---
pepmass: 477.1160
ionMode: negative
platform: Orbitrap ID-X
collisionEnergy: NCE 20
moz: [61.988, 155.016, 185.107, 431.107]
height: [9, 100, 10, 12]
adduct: [M+HCOO]-
formula: C21H24N2O4S2
smiles: Cc1ccc(S(=O)(=O)C2CS(=O)(=O)CC2NCCc2c[nH]c3ccccc23)cc1
